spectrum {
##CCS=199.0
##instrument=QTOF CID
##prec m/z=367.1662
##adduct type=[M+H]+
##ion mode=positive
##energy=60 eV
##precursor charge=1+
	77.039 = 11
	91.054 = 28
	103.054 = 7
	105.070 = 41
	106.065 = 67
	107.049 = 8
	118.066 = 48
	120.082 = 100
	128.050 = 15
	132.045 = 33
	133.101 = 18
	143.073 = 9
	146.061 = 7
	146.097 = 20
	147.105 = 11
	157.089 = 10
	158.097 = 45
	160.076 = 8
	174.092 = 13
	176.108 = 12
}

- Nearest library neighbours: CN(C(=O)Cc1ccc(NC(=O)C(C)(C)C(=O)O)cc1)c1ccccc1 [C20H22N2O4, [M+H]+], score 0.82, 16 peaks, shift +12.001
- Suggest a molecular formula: C21H22N2O4
- Note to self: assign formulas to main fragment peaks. 120.082 C8H10N+, 118.066 C8H8N+, 106.065 C7H8N+
- Loss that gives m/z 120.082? C13H13NO4
- Structurally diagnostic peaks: 91.054 = benzyl/tropylium
- Write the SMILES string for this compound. CC(C)(C(=O)O)C(=O)Nc1ccc(CC(=O)N2CCc3ccccc32)cc1
